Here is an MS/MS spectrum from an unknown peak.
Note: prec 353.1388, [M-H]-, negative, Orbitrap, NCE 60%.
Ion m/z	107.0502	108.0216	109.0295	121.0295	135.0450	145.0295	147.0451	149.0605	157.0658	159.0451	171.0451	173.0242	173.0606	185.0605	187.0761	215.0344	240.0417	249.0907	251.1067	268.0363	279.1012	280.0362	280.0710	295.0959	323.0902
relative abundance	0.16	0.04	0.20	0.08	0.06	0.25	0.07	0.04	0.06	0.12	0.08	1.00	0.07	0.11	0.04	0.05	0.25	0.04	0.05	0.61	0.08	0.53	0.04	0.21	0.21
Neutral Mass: 354.1467
Precursor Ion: C21H21O5-
Fragments: 295.0959 C18H15O4-; 268.0363 C15H8O5-; 240.0417 C14H8O4-; 173.0242 C10H5O3-; 145.0295 C9H5O2-
Formula: C21H22O5
Rdbe: 11
Class: 2-arylbenzofuran flavonoids
Np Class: Shikimates and Phenylpropanoids; Isoflavonoids
Groups: phenol; methoxy; benzene ring; furan; prenyl
Smiles: COc1cc2oc(-c3ccc(O)cc3O)cc2c(OC)c1CC=C(C)C
Name: Gancaonin I
